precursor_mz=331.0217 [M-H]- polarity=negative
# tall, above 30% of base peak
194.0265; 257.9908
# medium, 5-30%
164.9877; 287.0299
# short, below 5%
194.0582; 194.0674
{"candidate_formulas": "C15H12N2O3S2 (+0.1 ppm), C8H14Cl2N4O6 (-0.2 ppm), C11H9FN2O9 (-0.7 ppm), C9H9ClF4N4O3 (-2.9 ppm), C12H10F2N2O5S (+3.4 ppm); 58 CHNOPSFCl formulas within 5 ppm", "formula": "C15H12N2O3S2", "rdbe": "11", "smiles": "c1ccc(C(=O)O)c(Sc2nc3ccc(OCC)cc3s2)n1", "instrument": "Orbitrap ID-X", "collision_energy": "NCE 20"}
